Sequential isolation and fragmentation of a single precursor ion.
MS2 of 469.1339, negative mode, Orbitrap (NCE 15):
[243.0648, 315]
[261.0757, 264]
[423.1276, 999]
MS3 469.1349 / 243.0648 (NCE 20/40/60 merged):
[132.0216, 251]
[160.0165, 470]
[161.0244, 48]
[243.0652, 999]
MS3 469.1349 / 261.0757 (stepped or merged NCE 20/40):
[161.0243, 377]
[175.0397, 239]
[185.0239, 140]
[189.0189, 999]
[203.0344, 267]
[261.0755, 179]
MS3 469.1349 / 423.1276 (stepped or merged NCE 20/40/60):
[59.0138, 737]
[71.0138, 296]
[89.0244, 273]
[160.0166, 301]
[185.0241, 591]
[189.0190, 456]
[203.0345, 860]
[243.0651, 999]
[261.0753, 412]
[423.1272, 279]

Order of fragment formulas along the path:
C21H25O12-, minus C7H14O8 gives C14H11O4-
C21H25O12-, minus C7H12O7 gives C14H13O5-
C21H25O12-, minus CH2O2 gives C20H23O10-
adduct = [M+HCOO]-
formula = C20H24O10
smiles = CC(C)(O)C1Oc2cc3oc(=O)ccc3cc2C1OC1OC(CO)C(O)C(O)C1O
